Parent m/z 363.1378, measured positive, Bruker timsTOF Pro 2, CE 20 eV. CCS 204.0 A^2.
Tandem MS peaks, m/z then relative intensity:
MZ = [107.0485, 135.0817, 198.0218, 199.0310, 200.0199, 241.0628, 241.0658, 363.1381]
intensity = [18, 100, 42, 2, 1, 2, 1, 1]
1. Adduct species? [M+H]+
2. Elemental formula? C18H22N2O4S
3. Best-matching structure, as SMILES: c1(OCC)ccc(CN(C)C(=O)c2cccc(S(=O)(=O)NC)c2)cc1
